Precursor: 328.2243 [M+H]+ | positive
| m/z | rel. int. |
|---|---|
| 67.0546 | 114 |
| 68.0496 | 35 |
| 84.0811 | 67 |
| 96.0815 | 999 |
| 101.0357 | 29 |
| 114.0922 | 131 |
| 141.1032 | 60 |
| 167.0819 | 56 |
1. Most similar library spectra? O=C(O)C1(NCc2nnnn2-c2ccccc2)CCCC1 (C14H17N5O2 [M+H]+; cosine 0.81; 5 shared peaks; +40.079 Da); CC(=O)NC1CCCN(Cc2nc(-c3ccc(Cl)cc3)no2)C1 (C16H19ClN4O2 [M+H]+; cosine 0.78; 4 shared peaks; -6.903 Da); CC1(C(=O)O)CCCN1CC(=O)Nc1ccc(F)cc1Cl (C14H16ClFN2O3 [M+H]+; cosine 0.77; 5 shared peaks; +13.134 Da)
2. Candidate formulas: C16H29N3O4 (+3.7 ppm), C14H26FN7O (-3.9 ppm), C16H30ClN5 (-6.0 ppm), C11H30ClN7O2 (+6.3 ppm); 19 CHNOPSFCl formulas within 10 ppm
3. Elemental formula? C16H29N3O4
4. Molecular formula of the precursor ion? C16H30N3O4+
5. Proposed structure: CCCNC(=O)NC(=O)CNC1(C(=O)OC(C)(C)C)CCCC1
6. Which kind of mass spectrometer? Bruker timsTOF Pro 2
7. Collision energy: 60 eV
8. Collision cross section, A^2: 186.5
